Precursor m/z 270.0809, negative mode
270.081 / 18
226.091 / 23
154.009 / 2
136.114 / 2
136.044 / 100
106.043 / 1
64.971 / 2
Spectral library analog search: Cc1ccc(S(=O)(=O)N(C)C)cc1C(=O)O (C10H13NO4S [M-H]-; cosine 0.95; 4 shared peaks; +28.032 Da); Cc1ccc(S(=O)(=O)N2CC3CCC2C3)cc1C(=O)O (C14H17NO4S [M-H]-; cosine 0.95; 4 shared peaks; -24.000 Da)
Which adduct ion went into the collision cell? [M-H]-
Formulas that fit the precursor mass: C12H17NO4S (+1.3 ppm), C15H14ClN3 (+2.0 ppm), C13H18FNS2 (+6.3 ppm); 23 CHNOPSFCl formulas within 10 ppm
Deduce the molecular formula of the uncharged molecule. C12H17NO4S
Elemental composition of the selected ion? C12H16NO4S-
Which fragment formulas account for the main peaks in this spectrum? 226.091 C11H16NO2S-, 136.044 C4H10NO2S-
Functional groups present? carboxylic acid, sulfonamide, benzene ring
Which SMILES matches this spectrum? CCN(CC)S(=O)(=O)c1cc(C(=O)O)ccc1C
Proper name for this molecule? 3-(diethylsulfamoyl)-4-methylbenzoic acid
Instrument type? Bruker timsTOF Pro 2
Collision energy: 20 eV
Collision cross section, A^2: 163.6
